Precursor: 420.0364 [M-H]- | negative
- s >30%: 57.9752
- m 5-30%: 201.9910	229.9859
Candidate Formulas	C17H22Cl2NO3PS (+0.4 ppm), C22H15NO4S2 (-1.4 ppm), C14H20Cl2F3N3S2 (+2.1 ppm), C18H3F4N9 (-2.6 ppm), C11H8F4N9O3P (+3.1 ppm); 141 CHNOPSFCl formulas within 5 ppm
Formula	C22H15NO4S2
Fragments	57.9752 CNS-
Name	Leukadherin-1
Smiles	O=C(O)c1ccc(-c2ccc(C=C3SC(=S)N(Cc4ccccc4)C3=O)o2)cc1
Instrument	Orbitrap ID-X
Collision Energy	NCE 60%
